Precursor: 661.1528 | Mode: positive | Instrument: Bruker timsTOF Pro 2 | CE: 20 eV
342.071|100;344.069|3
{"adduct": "[2M+Na]+", "neutral_mass": "319.0813", "formula": "C15H17N3OS2"}
